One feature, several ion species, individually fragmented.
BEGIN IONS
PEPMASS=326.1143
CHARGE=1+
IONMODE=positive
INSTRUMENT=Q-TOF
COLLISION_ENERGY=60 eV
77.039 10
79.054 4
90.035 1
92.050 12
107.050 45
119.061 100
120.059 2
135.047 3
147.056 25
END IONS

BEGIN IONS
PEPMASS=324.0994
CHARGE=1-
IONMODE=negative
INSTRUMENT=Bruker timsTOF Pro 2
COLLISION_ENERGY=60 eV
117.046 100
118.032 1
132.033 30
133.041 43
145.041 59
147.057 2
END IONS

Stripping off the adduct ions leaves 325.1070 from 326.1143 as [M+H]+; 325.1067 from 324.0994 as [M-H]-.
1. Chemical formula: C17H15N3O4
2. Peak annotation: from the [M+H]+ precursor, 147.056 C8H7N2O+, 119.061 C7H7N2+, 107.050 C7H7O+, 79.054 C6H7+, 77.039 C6H5+
3. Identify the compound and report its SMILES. O=c1[nH]c2ccccc2n1CC(=O)NCc1ccc(C(=O)O)cc1
